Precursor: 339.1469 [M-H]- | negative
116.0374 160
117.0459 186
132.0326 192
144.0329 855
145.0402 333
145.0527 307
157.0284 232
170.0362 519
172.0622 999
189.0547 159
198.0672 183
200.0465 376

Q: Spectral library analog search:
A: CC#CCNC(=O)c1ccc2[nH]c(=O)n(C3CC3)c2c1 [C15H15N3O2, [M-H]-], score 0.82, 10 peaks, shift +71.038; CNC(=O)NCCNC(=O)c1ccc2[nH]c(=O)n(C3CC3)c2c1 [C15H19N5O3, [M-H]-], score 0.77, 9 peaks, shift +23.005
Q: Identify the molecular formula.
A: C18H20N4O3
Q: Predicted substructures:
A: amide, benzene ring, imidazole
Q: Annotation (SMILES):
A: CCc1nocc1CN(C)C(=O)c1ccc2[nH]c(=O)n(C3CC3)c2c1
Q: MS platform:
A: Bruker timsTOF Pro 2
Q: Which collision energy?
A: 60 eV
Q: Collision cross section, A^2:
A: 266.8
